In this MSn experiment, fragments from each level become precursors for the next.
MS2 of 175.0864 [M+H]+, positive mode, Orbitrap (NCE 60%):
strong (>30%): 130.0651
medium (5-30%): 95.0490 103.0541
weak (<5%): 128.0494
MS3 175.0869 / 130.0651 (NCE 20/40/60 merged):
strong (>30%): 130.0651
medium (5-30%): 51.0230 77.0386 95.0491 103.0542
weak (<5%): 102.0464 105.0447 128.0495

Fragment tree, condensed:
C10H11N2O+, minus CH3NO gives C9H8N+
formula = C10H10N2O
smiles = NC(=O)Cc1c[nH]c2ccccc12
name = indole-3-acetamide
